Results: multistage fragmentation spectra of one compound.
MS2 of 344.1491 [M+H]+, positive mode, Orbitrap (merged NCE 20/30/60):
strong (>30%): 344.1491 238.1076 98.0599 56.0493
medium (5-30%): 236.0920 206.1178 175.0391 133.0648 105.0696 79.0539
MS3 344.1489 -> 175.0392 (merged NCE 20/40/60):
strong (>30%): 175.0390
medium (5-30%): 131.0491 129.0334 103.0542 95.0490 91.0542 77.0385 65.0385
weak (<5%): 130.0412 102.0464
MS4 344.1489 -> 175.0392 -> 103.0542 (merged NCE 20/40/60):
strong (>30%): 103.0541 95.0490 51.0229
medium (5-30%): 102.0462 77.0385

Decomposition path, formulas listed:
C19H22NO5+ -(C9H15NO2)-> C10H7O3+ -(C2O3)-> C8H7+
1. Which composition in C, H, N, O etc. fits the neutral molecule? C19H21NO5
2. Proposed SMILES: O=C(O)c1ccc(OCC(O)CN2CCOc3ccccc3C2)cc1
